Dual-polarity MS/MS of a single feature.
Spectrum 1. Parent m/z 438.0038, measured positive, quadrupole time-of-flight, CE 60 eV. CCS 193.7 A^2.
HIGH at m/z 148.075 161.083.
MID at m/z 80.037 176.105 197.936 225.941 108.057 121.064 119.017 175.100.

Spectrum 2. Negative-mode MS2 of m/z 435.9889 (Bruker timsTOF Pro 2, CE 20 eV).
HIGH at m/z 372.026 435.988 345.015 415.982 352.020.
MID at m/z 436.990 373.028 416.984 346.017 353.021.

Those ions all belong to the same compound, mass 436.9965 from 438.0038 as [M+H]+, 436.9962 from 435.9889 as [M-H]-.
What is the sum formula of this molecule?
C16H13BrFN5O2S
Major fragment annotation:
from the [M+H]+ precursor, 197.936 C7H2BrFN+
Structure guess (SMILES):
CC(C)c1nnc2ccc(NS(=O)(=O)c3cc(Br)c(C#N)cc3F)cn12
Name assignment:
5-bromo-4-cyano-2-fluoro-N-[3-(propan-2-yl)-[1,2,4]triazolo[4,3-a]pyridin-6-yl]benzene-1-sulfonamide
